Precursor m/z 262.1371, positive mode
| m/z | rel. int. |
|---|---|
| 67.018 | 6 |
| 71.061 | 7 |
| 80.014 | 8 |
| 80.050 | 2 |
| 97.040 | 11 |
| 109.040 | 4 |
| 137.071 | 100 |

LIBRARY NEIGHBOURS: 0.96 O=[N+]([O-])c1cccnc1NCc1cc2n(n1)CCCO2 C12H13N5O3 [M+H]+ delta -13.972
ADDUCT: [M+H]+
FORMULA: C11H17F2N3O2
PRECURSOR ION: C11H18F2N3O2+
FRAGMENTS: 137.071 C7H9N2O+
SMILES: CC(O)(CNCc1cc2n(n1)CCCO2)C(F)F
NAME: 1,1-difluoro-2-methyl-3-[({5H,6H,7H-pyrazolo[3,2-b][1,3]oxazin-2-yl}methyl)amino]propan-2-ol
INSTRUMENT: Bruker timsTOF Pro 2
COLLISION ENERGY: 60 eV
